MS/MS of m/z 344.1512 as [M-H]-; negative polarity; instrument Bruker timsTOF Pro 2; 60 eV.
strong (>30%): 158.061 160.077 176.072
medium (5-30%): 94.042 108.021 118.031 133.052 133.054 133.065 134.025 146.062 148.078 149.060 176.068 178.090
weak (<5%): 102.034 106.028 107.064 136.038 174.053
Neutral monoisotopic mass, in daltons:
345.1576
Determine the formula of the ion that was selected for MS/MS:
C19H22NO5-
Which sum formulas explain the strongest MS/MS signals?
178.090 C10H12NO2-, 176.072 C10H10NO2-, 160.077 C10H10NO-, 158.061 C10H8NO-, 146.062 C9H8NO-, 134.025 C7H4NO2-, 133.054 C8H7NO-, 108.021 C6H4O2-
Interpret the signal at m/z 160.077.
C10H10NO-
Fragment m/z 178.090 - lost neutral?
C9H10O3
Which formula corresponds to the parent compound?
C19H23NO5
Rings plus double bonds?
9
List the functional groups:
carboxylic acid, amide, benzene ring
In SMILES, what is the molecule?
O=C(O)C12CCC(C(=O)NCc3ccc4c(c3)OCCCO4)(CC1)C2
